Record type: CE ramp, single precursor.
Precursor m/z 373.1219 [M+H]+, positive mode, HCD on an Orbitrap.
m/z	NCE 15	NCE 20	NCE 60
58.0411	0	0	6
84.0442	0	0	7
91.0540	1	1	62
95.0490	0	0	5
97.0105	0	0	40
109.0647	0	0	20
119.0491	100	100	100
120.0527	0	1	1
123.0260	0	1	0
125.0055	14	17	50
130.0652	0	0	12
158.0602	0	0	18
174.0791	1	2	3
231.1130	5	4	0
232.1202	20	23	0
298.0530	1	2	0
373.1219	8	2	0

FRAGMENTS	232.1202 C13H16N2O2+, 158.0602 C10H8NO+, 130.0652 C9H8N+, 125.0055 C6H5OS+, 97.0105 C5H5S+, 91.0540 C7H7+
FORMULA	C19H20N2O4S
SMILES	COCCNc1oc(-c2ccccc2C)nc1S(=O)(=O)c1ccccc1
